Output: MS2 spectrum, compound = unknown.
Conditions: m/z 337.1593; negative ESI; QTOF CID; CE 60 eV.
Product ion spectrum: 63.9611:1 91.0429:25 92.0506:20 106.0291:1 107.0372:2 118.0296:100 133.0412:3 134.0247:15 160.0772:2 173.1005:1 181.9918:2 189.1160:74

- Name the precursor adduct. [M-H]-
- Exact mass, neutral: 338.1664
- Precursor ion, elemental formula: C17H25N2O3S-
- From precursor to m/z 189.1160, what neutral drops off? C5H10NO2S
- Predicted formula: C17H26N2O3S
- DBE: 6
- Identify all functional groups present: amide, sulfonamide, benzene ring
- Elucidated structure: CCC(CC)C(=O)Nc1ccc(S(=O)(=O)NC2CCCC2)cc1
